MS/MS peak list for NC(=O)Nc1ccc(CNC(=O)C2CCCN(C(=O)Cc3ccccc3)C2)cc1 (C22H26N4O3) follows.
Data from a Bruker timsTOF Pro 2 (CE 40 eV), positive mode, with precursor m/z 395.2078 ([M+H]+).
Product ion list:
ABUNDANT (>30%)	106.0656 [C7H8N+]
LESS ABUNDANT (5-30%)	112.0761 [C6H10NO+], 149.0713 [C8H9N2O+], 230.1177 [C14H16NO2+]
LOW ABUNDANCE (<5%)	84.0813 [C5H10N+], 129.1027 [C6H13N2O+], 202.1230 [C13H16NO+]
Ion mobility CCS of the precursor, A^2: 187.4
